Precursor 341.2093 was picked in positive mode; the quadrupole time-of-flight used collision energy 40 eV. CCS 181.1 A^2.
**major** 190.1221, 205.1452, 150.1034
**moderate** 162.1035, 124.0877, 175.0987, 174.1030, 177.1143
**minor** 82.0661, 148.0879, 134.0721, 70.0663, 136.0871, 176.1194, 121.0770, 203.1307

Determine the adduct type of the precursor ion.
[M+H]+
Suggest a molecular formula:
C18H24N6O
Structure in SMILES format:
O=C(CN1CCN(c2cc(C3CC3)n[nH]2)CC1)NCc1cccnc1
